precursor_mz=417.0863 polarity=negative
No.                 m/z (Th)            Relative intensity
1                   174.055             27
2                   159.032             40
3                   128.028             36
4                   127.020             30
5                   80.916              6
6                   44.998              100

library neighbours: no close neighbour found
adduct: [M+HCOO]-
candidate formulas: C16H20O8S (+0.6 ppm), C19H17ClN2O4 (+1.1 ppm), C18H17N2O5P (+1.6 ppm), C13H12N10O2S (+4.2 ppm); 74 CHNOPSFCl formulas within 5 ppm
formula: C19H17ClN2O4
rdbe: 12
smiles: COc1cccc(-c2cc(CNC(=O)c3cc(Cl)ccc3OC)no2)c1
instrument: Orbitrap ID-X
collision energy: 60% (normalized)
